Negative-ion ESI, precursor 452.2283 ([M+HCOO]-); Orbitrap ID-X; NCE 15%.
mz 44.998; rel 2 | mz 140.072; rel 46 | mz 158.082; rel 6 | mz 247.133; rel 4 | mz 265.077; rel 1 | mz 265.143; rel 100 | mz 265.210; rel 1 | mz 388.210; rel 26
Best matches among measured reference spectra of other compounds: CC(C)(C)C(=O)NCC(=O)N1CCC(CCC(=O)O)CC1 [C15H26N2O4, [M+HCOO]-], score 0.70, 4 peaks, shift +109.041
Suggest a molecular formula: C22H33NO6
Fragment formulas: 247.133 C15H19O3-, 158.082 C7H12NO3-, 140.072 C7H10NO2-
What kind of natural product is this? Terpenoids > Sesquiterpenoids > Drimane sesquiterpenoids
Best-matching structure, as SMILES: CC(=O)NC(C(=O)OC1CCC(C)(C)C2CC=C3C(=O)OCC3(O)C12C)C(C)C
Proper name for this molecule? Berkedrimane B
Has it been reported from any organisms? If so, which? Penicillium solitum
